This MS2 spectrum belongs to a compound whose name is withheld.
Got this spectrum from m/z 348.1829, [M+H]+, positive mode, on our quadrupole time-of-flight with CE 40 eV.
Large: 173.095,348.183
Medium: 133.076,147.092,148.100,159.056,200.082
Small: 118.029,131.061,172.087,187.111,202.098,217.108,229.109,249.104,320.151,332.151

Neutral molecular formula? C20H21N5O. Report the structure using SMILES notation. Cc1nc(C)n(-c2ccc(C(=O)N3CCN(C)c4ccccc43)cc2)n1.
